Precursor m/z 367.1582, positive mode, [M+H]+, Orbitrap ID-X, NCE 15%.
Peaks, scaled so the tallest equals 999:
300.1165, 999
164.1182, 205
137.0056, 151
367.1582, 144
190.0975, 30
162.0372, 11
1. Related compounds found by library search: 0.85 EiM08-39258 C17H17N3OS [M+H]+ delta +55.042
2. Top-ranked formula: C20H22N4OS
3. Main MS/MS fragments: 300.1165 C16H18N3OS+, 164.1182 C9H14N3+, 137.0056 C7H5OS+
4. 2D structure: O=C(CC(c1cccs1)n1cccc1)N1CCN(c2ccccn2)CC1
